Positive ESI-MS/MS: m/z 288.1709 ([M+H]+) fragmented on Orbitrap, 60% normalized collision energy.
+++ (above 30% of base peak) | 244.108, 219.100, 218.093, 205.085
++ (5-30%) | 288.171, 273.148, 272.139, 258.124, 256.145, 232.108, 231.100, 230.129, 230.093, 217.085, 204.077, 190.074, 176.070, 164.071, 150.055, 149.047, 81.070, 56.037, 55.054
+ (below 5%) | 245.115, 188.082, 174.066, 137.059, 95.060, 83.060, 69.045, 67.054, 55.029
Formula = C16H21N3O2
Smiles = COc1ccc(-c2nnc3n2CCCCCC3)c(OC)c1
